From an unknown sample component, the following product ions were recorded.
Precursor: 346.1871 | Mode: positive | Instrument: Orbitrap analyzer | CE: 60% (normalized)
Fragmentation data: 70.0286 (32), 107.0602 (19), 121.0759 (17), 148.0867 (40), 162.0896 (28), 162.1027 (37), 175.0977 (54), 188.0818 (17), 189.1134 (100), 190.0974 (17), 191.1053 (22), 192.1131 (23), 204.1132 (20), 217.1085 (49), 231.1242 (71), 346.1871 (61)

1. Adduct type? [M+H]+
2. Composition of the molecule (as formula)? C17H23N5O3
3. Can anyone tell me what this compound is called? 4-{2,5-dimethylpyrazolo[1,5-a]pyrimidin-7-yl}-2-(morpholine-4-carbonyl)morpholine
4. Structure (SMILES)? Cc1cc(N2CCOC(C(=O)N3CCOCC3)C2)n2nc(C)cc2n1
